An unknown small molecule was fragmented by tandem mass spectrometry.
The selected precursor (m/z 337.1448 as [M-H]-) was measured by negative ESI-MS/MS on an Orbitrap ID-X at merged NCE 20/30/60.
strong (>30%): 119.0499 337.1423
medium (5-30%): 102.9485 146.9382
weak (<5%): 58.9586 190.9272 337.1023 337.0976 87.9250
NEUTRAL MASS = 338.1518
PRECURSOR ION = C21H21O4-
FORMULA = C21H22O4
GROUPS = ketone, phenol, methoxy, benzene ring, prenyl
SMILES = COc1cc2c(cc1CC=C(C)C)C(=O)CC(c1ccc(O)cc1)O2
NAME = Bavachinin
REPORTED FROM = Cullen corylifolium
